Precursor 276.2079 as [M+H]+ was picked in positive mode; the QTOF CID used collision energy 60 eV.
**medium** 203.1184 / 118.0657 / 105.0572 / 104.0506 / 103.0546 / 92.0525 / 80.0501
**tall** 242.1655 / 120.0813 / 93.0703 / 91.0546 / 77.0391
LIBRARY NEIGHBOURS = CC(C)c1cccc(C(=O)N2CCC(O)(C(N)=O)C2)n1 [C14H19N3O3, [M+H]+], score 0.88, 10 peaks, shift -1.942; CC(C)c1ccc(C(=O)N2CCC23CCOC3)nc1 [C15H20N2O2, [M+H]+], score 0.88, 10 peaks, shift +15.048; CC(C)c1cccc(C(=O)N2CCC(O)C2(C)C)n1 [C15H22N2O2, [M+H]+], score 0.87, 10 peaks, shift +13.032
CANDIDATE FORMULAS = C14H30NO2P (-2.9 ppm), C16H25N3O (+3.1 ppm), C9H22FN9 (+8.7 ppm), C13H29N3OS (-9.1 ppm); 6 CHNOPSFCl formulas within 10 ppm
FORMULA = C16H25N3O
SMILES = CC(C)c1cccc(C(=O)N2CC(C)N(C)C(C)C2)n1
